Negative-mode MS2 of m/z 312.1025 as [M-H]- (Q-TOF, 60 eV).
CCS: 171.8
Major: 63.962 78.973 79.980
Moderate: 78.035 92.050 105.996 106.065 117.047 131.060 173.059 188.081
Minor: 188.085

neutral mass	313.1096
precursor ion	C13H18N3O4S-
fragments	188.081 C10H10N3O-, 106.065 C7H8N-, 105.996 C2H4NO2S-, 78.973 HNO2S-, 63.962 O2S-
formula	C13H19N3O4S
rdbe	6
groups	lactam; methoxy; sulfonamide; pyridine
smiles	COCCS(=O)(=O)NC1CC(=O)N(C)C1c1cccnc1
